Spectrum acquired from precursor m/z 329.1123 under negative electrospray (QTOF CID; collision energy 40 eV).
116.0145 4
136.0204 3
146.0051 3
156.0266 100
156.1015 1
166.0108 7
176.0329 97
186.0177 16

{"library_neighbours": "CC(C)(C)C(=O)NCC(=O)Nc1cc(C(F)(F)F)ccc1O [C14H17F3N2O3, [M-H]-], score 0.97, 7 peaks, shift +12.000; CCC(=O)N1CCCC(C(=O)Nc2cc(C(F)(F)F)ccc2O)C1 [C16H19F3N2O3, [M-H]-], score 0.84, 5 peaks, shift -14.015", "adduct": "[M-H]-", "candidate_formulas": "C15H17F3N2O3 (+1.4 ppm), C20H20ClFO (+2.7 ppm), C9H22N4O7S (-4.1 ppm); 65 CHNOPSFCl formulas within 10 ppm", "formula": "C15H17F3N2O3", "rdbe": "7", "smiles": "CC(NC(=O)C1CCC1)C(=O)Nc1cc(C(F)(F)F)ccc1O"}
